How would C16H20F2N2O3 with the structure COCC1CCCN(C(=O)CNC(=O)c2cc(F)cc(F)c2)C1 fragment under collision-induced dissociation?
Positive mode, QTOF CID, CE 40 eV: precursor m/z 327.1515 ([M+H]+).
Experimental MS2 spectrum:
mz,intensity
141.015,100
130.123,41
98.097,32
113.020,6
170.041,4
128.108,2
CCS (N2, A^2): 173.7
